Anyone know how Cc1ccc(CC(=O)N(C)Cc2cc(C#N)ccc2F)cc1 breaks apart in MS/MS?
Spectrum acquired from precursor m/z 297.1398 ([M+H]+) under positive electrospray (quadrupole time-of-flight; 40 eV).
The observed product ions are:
79.054	2
105.070	38
107.029	9
134.041	100
238.103	4
CCS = 173.4
